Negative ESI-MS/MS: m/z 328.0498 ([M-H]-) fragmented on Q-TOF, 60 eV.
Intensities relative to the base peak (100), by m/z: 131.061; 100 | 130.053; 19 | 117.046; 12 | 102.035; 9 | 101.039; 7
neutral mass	329.0567
precursor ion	C16H11ClN3O3-
formula	C16H12ClN3O3
smiles	c1c(NC(=O)Cc2n[nH]c3ccccc23)cc(Cl)cc1C(=O)O
name	3-chloro-5-[2-(1H-indazol-3-yl)acetamido]benzoic acid
